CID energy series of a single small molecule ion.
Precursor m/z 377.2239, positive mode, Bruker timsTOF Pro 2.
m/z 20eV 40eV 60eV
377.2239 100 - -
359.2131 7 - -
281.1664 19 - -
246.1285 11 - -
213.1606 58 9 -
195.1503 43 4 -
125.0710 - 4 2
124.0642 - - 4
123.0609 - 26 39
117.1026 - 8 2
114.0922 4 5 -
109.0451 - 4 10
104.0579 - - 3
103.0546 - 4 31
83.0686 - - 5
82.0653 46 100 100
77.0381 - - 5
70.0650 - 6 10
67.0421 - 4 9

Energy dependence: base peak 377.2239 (C21H30FN2O3+) at low CE -> 82.0653 (C5H8N+) at high CE.
1. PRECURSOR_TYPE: [M+H]+
2. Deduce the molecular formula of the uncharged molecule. C21H29FN2O3
3. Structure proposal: CC(CC(=O)N1CCC(O)(CNC(=O)CC2(C)CC2)C1)c1cccc(F)c1
